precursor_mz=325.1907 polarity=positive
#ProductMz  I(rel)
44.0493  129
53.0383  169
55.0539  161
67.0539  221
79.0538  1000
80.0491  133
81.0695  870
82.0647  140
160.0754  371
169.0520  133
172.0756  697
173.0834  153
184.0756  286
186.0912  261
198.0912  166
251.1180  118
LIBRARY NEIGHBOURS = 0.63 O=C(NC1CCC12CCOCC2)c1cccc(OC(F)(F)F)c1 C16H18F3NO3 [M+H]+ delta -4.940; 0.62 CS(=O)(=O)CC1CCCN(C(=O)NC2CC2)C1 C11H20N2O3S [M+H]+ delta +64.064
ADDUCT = [M+H]+
FORMULA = C20H24N2O2
NP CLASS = Alkaloids > Tryptophan alkaloids
GROUPS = alcohol; methoxy; tertiary amine; benzene ring; pyridine; piperidine
SMILES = C=CC1CN2CCC1CC2C(O)c1ccnc2ccc(OC)cc12
REPORTED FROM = Cinchona calisaya, Cinchona pubescens, Cinchona officinalis and 2 more
INSTRUMENT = Orbitrap ID-X
COLLISION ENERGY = 60% (normalized)
